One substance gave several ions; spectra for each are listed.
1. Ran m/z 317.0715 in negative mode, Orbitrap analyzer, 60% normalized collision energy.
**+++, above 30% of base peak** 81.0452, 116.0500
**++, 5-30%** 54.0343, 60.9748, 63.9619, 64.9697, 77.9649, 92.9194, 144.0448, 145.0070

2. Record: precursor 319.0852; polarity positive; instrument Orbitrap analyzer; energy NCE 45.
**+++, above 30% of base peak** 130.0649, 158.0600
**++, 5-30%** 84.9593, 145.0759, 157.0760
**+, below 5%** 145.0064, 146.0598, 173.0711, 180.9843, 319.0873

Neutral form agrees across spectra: 318.0788 from 317.0715 as [M-H]-; 318.0779 from 319.0852 as [M+H]+.
FORMULA	C14H14N4O3S
FRAGMENTS	from the [M-H]- precursor, 116.0500 C8H6N-; 81.0452 C4H5N2-; 77.9649 NO2S-; 64.9697 HO2S-; 63.9619 O2S-
SMILES	Cn1cc(S(=O)(=O)NCc2cccnc2-c2ccco2)cn1
